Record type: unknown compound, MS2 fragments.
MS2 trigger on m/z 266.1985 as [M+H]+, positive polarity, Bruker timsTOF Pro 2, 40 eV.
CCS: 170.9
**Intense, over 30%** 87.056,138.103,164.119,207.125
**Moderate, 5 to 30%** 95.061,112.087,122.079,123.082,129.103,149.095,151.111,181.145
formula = C13H23N5O
name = 3-(propan-2-yl)-1-(2-{[2-(propan-2-yl)pyrimidin-4-yl]amino}ethyl)urea
smiles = CC(C)NC(=O)NCCNc1ccnc(C(C)C)n1
